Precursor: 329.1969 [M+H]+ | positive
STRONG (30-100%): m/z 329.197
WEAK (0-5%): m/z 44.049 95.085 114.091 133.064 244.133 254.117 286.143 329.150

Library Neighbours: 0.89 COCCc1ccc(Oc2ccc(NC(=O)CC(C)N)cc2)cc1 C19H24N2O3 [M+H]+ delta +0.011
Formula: C18H24N4O2
Smiles: CCOc1ccccc1CCNC(=O)C1CCc2nc(C)nn2C1
Instrument: Orbitrap ID-X
Collision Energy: NCE 20%
